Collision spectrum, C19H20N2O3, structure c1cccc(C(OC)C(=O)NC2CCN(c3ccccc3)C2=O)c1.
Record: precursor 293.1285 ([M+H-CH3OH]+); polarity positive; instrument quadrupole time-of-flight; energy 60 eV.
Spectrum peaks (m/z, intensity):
peak	m/z	intensidade %	atribuição
1	106.0654	100	C7H8N+
2	77.0384	73	C6H5+
3	79.0543	31	C6H7+
4	117.0574	25	C8H7N+
5	105.0701	25	C8H9+
6	104.0497	21	C7H6N+
7	91.0544	19	C7H7+
8	160.0757	16	C10H10NO+
CCS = 167.6
